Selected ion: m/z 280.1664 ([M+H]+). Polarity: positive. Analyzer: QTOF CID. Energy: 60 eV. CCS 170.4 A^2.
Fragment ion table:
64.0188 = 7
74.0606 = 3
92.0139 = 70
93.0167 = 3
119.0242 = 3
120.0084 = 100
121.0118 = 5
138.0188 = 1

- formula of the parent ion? C14H22N3O3+
- m/z 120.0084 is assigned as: C6H2NO2+
- Name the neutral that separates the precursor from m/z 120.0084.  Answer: C8H20N2O
- Which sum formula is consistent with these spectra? C14H21N3O3
- Index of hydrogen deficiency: 6
- SMILES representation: CC(C)(C)C1CN(C(=O)c2ccc(C(N)=O)[nH]2)CCO1
